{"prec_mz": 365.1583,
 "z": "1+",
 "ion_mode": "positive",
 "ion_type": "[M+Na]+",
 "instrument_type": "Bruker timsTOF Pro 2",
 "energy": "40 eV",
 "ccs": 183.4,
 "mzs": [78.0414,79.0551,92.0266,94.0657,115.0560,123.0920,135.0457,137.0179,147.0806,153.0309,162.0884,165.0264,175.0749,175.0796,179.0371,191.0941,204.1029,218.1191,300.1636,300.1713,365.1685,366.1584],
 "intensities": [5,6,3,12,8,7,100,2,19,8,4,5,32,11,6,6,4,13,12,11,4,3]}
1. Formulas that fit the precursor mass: C18H22N4O3 (-0.3 ppm), C9H24FN8O3P (-0.6 ppm), C16H27N2O4P (-5.2 ppm); 46 CHNOPSFCl formulas within 10 ppm
2. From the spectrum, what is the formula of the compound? C18H22N4O3
3. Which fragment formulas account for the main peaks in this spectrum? 218.1191 C13H16NO2+, 204.1029 C12H14NO2+, 191.0941 C9H11N4O+, 175.0749 C11H11O2+, 153.0309 C9H6NaO+, 135.0457 C8H7O2+, 94.0657 C6H8N+, 79.0551 C6H7+
4. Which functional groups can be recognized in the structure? amide; methoxy; benzene ring
5. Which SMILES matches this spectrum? COc1cccc(C(=O)N2CCCN(c3nc(C4CC4)no3)CC2)c1
